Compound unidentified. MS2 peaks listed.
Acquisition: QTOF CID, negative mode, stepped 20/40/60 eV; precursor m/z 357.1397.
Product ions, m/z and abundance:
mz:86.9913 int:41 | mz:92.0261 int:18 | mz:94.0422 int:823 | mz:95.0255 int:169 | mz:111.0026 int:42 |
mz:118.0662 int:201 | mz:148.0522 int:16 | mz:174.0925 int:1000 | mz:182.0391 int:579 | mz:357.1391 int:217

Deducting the [M-H]- adduct from the precursor gives 357.1397 + 1.0073 = 358.1470 Da.
78 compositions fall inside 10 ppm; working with C18H22N4O2S (+1.8 ppm; RDBE 10).
Peak-by-peak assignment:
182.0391 C7H8N3OS-, loss of C11H13NO
174.0925 C11H12NO-, loss of C7H9N3OS
118.0662 C8H8N-, loss of C10H13N3O2S
111.0026 C4H3N2S-, loss of C14H18N2O2
86.9913 C3H3OS-, loss of C15H18N4O
Formula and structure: C18H22N4O2S; CCC(=O)Nc1ccc(C(C)NC(=O)C(C)Sc2ncccn2)cc1
